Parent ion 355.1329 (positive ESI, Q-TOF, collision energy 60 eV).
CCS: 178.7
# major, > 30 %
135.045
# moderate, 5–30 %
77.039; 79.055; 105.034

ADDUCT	[M+H]+
CANDIDATE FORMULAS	C8H22Cl2F2N8O (-1.5 ppm), C16H22N2O5S (+1.9 ppm), C19H19ClN4O (+2.5 ppm), C13H20F2N2O7 (+5.0 ppm); 89 CHNOPSFCl formulas within 10 ppm
FORMULA	C16H22N2O5S
FRAGMENTS	135.045 C8H7O2+; 105.034 C7H5O+; 79.055 C6H7+; 77.039 C6H5+
SMILES	CCN(CC(=O)NC1CCS(=O)(=O)C1)Cc1ccc2c(c1)OCO2
